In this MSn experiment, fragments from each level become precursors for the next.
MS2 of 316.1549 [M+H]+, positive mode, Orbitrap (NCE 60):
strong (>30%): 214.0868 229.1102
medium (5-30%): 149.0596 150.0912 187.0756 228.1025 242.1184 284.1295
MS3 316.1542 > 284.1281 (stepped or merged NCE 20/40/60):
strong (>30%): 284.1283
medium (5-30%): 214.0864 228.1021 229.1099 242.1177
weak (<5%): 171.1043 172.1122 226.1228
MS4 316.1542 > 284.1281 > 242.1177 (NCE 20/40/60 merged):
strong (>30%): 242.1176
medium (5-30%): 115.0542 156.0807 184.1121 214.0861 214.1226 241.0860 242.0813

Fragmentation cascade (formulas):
C18H22NO4+ -(CH4O)-> C17H18NO3+ -(C2H2O)-> C15H16NO2+
{"formula": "C18H21NO4", "class": "Alkaloids and derivatives / Cephalotaxus alkaloids", "name": "Cephalotaxine", "smiles": "COC1=CC23CCCN2CCc2cc4c(cc2C3C1O)OCO4"}
